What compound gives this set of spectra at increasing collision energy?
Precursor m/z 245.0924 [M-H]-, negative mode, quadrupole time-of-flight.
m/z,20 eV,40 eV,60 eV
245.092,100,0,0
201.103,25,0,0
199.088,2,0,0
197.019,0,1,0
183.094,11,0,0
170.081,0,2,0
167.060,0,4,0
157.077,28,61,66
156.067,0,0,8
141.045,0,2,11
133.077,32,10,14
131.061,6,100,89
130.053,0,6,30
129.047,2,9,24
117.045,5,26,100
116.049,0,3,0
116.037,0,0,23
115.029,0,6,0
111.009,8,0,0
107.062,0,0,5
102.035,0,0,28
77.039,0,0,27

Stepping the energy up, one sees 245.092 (C13H13N2O3-) lose its lead to 117.045 (C7H5N2-).
Fragments	201.103 C12H13N2O-; 183.094 C12H11N2-; 157.077 C10H9N2-; 141.045 C9H5N2-; 133.077 C8H9N2-; 131.061 C8H7N2-; 130.053 C8H6N2-; 129.047 C8H5N2-
Formula	C13H14N2O3
Smiles	O=C(O)C1CC1C(=O)N1CCNc2ccccc21
